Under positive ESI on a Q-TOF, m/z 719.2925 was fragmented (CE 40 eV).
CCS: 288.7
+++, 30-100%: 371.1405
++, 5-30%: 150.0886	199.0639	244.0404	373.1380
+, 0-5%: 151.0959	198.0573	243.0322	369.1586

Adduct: [2M+Na]+
Neutral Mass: 348.1508
Formula: C18H24N2O3S
Fragments: 244.0404 C11H11NNaO2S+, 150.0886 C7H13NNaO+
Rdbe: 8
Groups: amide; benzene ring
Smiles: Cc1ccc(-c2nc(CS(=O)C(C)C(=O)NC(C)(C)C)co2)cc1
Name: N-tert-butyl-2-{[2-(4-methylphenyl)-1,3-oxazol-4-yl]methanesulfinyl}propanamide
